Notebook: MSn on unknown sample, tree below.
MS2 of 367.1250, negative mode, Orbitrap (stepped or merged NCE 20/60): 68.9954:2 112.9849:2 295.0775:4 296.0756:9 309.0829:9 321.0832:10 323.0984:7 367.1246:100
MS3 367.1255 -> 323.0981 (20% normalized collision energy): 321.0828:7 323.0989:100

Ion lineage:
C21H17F2N2O2- -(C2H4O)-> C19H13F2N2O-
1. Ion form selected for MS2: [M-H]-
2. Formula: C21H18F2N2O2
3. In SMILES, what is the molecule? Oc1c(F)cc(-c2cnccc2-c2ccc(N3CCOCC3)cc2)cc1F
